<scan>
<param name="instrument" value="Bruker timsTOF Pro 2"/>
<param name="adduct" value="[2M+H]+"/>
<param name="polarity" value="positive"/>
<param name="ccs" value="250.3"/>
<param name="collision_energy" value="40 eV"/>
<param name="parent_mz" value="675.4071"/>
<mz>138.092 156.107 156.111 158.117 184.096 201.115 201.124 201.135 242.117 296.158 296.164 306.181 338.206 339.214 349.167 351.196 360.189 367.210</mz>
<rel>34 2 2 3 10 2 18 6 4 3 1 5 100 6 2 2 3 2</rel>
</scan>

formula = C17H27N3O4
smiles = COC(=O)C1(C)CN(C(=O)NC2CC(=O)N(C3CC3C)C2)CC1C
